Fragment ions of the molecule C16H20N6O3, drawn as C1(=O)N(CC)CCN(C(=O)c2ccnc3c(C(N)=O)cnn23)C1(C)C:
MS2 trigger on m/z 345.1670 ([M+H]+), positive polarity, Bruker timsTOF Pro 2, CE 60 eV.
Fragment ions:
**below 5%** 64.018 [C4H2N+], 66.033 [C4H4N+], 68.049 [C4H6N+], 112.077 [C6H10NO+], 113.108 [C6H13N2+], 127.088 [C6H11N2O+], 160.052, 186.067 [C10H8N3O+], 187.062 [C9H7N4O+]
**5-30%** 69.034 [C4H5O+], 82.065 [C5H8N+], 84.081 [C5H10N+], 85.040, 91.030, 113.072 [C5H9N2O+], 127.124 [C7H15N2+], 140.107 [C8H14NO+]
**above 30% of base peak** 118.041 [C6H4N3+], 146.035 [C7H4N3O+], 155.118 [C8H15N2O+]
CCS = 185.4
